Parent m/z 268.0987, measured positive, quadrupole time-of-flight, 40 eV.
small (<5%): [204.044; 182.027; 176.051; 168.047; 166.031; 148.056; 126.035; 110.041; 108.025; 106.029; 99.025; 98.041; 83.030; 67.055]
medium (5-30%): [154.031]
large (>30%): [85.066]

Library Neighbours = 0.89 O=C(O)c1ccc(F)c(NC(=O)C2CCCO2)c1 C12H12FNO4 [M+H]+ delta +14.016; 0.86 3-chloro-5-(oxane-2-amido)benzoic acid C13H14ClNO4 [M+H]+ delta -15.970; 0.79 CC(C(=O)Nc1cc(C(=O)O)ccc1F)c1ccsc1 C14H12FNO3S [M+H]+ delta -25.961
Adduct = [M+H]+
Formula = C13H14FNO4
Rdbe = 7
Name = 4-fluoro-3-(oxane-2-amido)benzoic acid
Smiles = O=C(O)c1ccc(F)c(NC(=O)C2CCCCO2)c1
